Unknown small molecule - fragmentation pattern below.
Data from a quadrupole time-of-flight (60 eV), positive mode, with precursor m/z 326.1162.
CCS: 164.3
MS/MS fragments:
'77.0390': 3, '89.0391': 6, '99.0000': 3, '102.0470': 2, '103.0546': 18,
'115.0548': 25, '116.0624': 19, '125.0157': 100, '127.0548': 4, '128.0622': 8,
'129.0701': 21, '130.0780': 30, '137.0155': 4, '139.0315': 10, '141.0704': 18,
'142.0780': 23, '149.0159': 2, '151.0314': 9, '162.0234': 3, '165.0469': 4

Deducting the [M+H]+ adduct from the precursor gives 326.1162 - 1.0073 = 325.1089 Da.
Formula: C16H20ClNO4, +2.6 ppm, RDBE 7 (one of 54 candidates at 10 ppm).
Breaking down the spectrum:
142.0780 C11H10+, loss of C5H11ClNO4
130.0780 C10H10+, loss of C6H11ClNO4
129.0701 C10H9+, loss of C6H12ClNO4
125.0157 C7H6Cl+, loss of C9H15NO4; chlorobenzyl
116.0624 C9H8+, loss of C7H13ClNO4
115.0548 C9H7+, loss of C7H14ClNO4
103.0546 C8H7+, loss of C8H14ClNO4
Verdict: CCC(NC(=O)C1(c2ccccc2Cl)CCOCC1)C(=O)O (formula C16H20ClNO4).
Isomers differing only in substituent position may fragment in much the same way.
